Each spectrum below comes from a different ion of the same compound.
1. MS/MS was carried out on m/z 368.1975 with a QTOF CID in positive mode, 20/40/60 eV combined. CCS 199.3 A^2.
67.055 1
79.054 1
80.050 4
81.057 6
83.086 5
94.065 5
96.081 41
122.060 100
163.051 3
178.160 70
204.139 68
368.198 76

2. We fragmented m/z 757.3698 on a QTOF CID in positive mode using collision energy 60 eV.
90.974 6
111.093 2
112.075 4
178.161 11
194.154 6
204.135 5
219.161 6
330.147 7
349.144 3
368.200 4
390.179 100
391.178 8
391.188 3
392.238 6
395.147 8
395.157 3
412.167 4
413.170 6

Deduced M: 367.1902 from 368.1975 as [M+H]+, 367.1903 from 757.3698 as [2M+Na]+.
Q: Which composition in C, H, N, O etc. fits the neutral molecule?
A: C21H25N3O3
Q: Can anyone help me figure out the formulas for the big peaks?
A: from the [M+H]+ precursor, 204.139 C13H18NO+, 178.160 C12H20N+, 122.060 C7H8NO+, 96.081 C6H10N+, 81.057 C5H7N+
Q: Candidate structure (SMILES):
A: Cc1cc(C(=O)Nc2ccc3c(c2)NC(=O)CO3)c(C)n1C1CCCCC1
